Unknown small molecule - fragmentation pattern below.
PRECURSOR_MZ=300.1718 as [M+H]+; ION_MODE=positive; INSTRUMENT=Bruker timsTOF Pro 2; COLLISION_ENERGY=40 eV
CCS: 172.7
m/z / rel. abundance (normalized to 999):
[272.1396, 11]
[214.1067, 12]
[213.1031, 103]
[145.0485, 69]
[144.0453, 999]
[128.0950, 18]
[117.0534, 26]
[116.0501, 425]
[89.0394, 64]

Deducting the [M+H]+ adduct from the precursor gives 300.1718 - 1.0073 = 299.1645 Da.
For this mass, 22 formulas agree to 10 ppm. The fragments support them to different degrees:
C8H23FN7O2P +3.5 ppm, 67%
C17H21N3O2 +3.8 ppm, 95%
C12H22ClN7 +6.7 ppm, 69%
C12H19F2N7 -8.3 ppm, 89%
C12H19F2N7 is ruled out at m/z 272.1396, a fragment that C17H21N3O2 explains as C15H18N3O2+.
The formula C17H21N3O2 best accounts for the observed fragments, at +3.8 ppm and RDBE 9.
Top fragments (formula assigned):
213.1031 C13H13N2O+, loss of morpholine (C4H9NO)
144.0453 C9H6NO+, loss of C8H16N2O
116.0501 C8H6N+, loss of C9H16N2O2
89.0394 C7H5+, loss of C10H17N3O2
The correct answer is 3-methyl-4-[3-(morpholin-4-yl)pyrrolidine-1-carbonyl]benzonitrile, C17H21N3O2, SMILES Cc1cc(C#N)ccc1C(=O)N1CCC(N2CCOCC2)C1.
